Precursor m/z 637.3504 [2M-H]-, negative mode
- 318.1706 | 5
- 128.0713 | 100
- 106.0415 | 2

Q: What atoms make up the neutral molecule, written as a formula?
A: C18H25NO4
Q: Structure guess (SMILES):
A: CC(C)COc1ccc(CC(=O)N2CCC(C)(C(=O)O)C2)cc1
Q: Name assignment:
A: 3-methyl-1-{2-[4-(2-methylpropoxy)phenyl]acetyl}pyrrolidine-3-carboxylic acid
Q: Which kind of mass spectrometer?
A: Bruker timsTOF Pro 2
Q: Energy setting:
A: 60 eV
Q: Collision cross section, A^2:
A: 245.0
